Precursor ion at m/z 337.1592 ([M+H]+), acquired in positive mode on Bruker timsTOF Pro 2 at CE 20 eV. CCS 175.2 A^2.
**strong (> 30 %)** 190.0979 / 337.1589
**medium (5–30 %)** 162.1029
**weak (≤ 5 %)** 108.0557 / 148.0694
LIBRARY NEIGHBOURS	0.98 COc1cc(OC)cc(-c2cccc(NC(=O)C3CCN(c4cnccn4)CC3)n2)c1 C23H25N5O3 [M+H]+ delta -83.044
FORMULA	C15H18F2N6O
SMILES	O=C(Nc1ccn(CC(F)F)n1)C1CCN(c2cnccn2)CC1
